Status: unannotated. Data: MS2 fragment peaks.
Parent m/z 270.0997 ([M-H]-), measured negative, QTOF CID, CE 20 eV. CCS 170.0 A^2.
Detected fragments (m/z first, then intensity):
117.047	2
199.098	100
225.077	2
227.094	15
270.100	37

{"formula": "C13H13N5O2", "smiles": "NC(=O)C(=O)Nc1ccc(-c2nc(C3CC3)n[nH]2)cc1", "name": "N'-[4-(3-cyclopropyl-1H-1,2,4-triazol-5-yl)phenyl]ethanediamide"}
